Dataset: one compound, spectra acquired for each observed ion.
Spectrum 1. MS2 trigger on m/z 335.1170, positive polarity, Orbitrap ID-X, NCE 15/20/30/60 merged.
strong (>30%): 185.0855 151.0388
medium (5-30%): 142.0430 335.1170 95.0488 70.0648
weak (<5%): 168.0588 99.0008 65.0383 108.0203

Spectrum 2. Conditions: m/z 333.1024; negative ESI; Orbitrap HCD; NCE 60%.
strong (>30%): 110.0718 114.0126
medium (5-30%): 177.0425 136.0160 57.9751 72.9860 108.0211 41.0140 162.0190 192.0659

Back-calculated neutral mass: 334.1097 from 335.1170 as [M+H]+; 334.1097 from 333.1024 as [M-H]-.
formula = C15H18N4O3S
fragments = from the [M-H]- precursor, 192.0659 C10H10NO3-, 162.0190 C8H4NO3-, 114.0126 C3H4N3S-
smiles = COc1ccc(C(=O)N2CCN(c3nnc(C)s3)CC2)c(O)c1
